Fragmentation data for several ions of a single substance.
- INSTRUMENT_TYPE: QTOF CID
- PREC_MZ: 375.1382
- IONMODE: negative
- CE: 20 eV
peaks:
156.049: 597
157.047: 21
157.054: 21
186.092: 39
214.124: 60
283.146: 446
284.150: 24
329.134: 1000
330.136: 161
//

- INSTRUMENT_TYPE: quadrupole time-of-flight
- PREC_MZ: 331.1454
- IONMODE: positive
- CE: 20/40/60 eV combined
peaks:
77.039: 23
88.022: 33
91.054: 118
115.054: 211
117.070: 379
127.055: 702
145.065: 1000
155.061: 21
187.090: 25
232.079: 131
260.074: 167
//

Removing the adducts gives 330.1400 from 375.1382 as [M+HCOO]-, 330.1381 from 331.1454 as [M+H]+.
Identify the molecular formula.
C18H22N2O2S
Assigned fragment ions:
from the [M+H]+ precursor, 260.074 C14H14NO2S+; 145.065 C10H9O+; 127.055 C10H7+; 117.070 C9H9+; 115.054 C9H7+
Any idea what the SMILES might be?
O=C(NCC1CC1)C1CSCN1C(=O)C1CC1c1ccccc1
